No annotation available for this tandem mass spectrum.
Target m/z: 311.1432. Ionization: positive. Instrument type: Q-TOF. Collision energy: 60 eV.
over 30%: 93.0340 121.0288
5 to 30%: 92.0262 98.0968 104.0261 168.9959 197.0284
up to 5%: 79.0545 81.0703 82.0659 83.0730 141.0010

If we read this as [M+H]+, the neutral should be 311.1432 - 1.0073 = 310.1359 Da.
Against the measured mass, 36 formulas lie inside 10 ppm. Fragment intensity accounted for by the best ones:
C15H20ClFN4 -0.4 ppm, 99%
C13H16F2N6O +1.8 ppm, 97%
C15H22N2O3S +2.6 ppm, 100%
C13H19FN6S -5.4 ppm, 99%
Peak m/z 141.0010 is consistent with C6H5O2S+, a subformula of C15H22N2O3S but not of C15H20ClFN4.
Assigned: C15H22N2O3S; ppm error +2.6; rings + double bonds 6.
Diagnostic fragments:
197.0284 C9H9O3S+, loss of C6H14N2
168.9959 C7H5O3S+, loss of C8H18N2
104.0261 C7H4O+, loss of C8H19N2O2S
98.0968 C6H12N+, loss of C9H11NO3S
93.0340 C6H5O+, loss of C9H18N2O2S
92.0262 C6H4O+, loss of C9H19N2O2S
82.0659 C5H8N+, loss of C10H15NO3S
These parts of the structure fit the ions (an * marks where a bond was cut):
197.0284 *C(=O)c1ccc(S(=O)(=O)CC)cc1
168.9959 *C(=O)c1ccc(S(*)(=O)=O)cc1
104.0261 *C(=O)c1ccc(*)cc1
98.0968 *C1CCNC1(C)C
Solution: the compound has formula C15H22N2O3S and SMILES c1cc(S(=O)(=O)CC)ccc1C(=O)NC1CCNC1(C)C.
